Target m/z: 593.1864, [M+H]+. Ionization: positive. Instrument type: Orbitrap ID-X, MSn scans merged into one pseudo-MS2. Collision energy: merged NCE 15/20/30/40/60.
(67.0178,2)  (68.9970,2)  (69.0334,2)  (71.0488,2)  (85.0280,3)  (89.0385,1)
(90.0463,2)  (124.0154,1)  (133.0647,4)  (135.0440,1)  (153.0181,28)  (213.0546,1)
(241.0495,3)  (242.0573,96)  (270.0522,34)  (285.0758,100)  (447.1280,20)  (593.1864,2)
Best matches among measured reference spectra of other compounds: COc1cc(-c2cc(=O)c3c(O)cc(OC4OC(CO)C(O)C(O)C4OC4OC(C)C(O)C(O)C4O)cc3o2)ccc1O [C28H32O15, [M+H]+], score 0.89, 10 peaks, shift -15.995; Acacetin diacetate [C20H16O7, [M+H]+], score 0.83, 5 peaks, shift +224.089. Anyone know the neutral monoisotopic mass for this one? 592.1792. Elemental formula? C28H32O14. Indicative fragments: 153.0181 = flavonoid A-ring RDA ion (1,3A+). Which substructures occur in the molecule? phenol, alcohol, methoxy, glycoside, benzene ring. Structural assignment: COc1ccc(-c2cc(=O)c3c(O)cc(OC4OC(COC5OC(C)C(O)C(O)C5O)C(O)C(O)C4O)cc3o2)cc1. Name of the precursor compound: Linarin. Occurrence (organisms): Buddleja officinalis, Cirsium japonicum, Chrysanthemum x morifolium, Buddleja globosa, among others.
